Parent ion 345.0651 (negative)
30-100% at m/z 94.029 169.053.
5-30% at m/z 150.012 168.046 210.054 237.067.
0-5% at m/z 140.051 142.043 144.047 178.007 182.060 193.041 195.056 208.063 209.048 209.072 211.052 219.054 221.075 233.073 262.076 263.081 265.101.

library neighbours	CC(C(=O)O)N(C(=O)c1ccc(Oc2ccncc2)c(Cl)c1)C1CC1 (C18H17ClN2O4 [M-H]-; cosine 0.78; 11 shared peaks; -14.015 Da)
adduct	[M-H]-
formula	C17H15ClN2O4
smiles	O=C(O)C1CCCN1C(=O)c1ccc(Oc2ccncc2)c(Cl)c1
name	(2R)-1-[3-chloro-4-(pyridin-4-yloxy)benzoyl]pyrrolidine-2-carboxylic acid
instrument	Bruker timsTOF Pro 2
collision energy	60 eV
ccs	186.8
